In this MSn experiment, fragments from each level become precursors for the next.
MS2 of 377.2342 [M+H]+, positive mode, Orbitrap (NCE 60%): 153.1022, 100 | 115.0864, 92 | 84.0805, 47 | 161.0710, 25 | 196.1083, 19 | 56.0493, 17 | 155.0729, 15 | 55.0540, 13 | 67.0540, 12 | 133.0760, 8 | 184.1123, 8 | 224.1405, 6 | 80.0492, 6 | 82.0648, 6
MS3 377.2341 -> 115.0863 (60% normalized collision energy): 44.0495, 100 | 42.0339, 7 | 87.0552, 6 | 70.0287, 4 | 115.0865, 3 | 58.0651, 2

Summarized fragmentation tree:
C20H30FN4O2+ -(C15H19FN2O)-> C5H11N2O+
{"formula": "C20H29FN4O2", "smiles": "CCN1CCN(C2CCN(C(=O)NC(C)Cc3ccccc3F)CC2)C1=O"}
